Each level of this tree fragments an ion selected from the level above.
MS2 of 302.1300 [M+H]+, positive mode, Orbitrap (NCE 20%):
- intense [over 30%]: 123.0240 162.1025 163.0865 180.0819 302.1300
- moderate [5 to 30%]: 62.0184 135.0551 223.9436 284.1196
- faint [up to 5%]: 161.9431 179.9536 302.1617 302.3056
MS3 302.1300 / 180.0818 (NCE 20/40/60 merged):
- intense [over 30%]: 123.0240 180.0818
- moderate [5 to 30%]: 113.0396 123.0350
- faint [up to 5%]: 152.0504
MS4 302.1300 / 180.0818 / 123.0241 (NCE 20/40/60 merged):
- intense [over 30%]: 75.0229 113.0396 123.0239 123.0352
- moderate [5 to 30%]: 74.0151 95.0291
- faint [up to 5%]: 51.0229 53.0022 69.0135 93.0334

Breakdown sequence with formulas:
C16H17FN3O2+, minus C6H6N2O gives C10H11FNO+, minus C3H7N gives C7H4FO+
1. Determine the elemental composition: C16H16FN3O2
2. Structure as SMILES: O=C(NCCCNC(=O)c1ccccn1)c1ccc(F)cc1
3. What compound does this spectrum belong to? N-{3-[(4-fluorobenzoyl)amino]propyl}-2-pyridinecarboxamide
